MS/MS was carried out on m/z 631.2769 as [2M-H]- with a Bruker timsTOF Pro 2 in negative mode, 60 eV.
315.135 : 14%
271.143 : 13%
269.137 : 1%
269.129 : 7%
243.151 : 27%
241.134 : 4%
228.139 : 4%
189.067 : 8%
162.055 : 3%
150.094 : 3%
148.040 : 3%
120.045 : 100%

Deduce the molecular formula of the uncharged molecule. C17H20N2O4. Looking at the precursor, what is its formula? C34H39N4O8-. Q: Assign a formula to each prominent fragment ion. 315.135 C17H19N2O4-; 243.151 C15H19N2O-; 120.045 C7H6NO-. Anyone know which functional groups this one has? carboxylic acid, amide, benzene ring, pyrrolidine. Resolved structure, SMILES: NC(=O)c1ccc(C(=O)N2C(C(=O)O)CC3CCCCC32)cc1.
